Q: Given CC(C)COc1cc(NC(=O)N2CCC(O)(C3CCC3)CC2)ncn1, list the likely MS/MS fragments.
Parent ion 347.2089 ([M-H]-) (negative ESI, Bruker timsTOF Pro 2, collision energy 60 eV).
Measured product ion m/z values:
DOMINANT [>30%]: 166.098 [C8H12N3O-] / 109.028 [C6H5O2-] / 97.066 [C6H9O-] | INTERMEDIATE [5-30%]: 136.016 [C5H2N3O2-] / 108.021 [C4H2N3O-] | MINOR [<5%]: 82.018 [C3H2N2O-] / 69.035 [C4H5O-]
CCS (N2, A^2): 199.9
